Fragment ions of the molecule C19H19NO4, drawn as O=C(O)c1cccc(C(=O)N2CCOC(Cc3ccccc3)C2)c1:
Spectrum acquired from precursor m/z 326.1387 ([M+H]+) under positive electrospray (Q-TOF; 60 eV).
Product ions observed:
m/z 149.0237:48 [C8H5O3+] 121.0289:100 [C7H5O2+] 117.0704:15 [C9H9+] 115.0547:26 [C9H7+] 103.0181:8 [C7H3O+] 93.0339:19 [C6H5O+] 91.0543:23 [C7H7+] 75.0232:6 [C6H3+] 65.0391:34 [C5H5+]
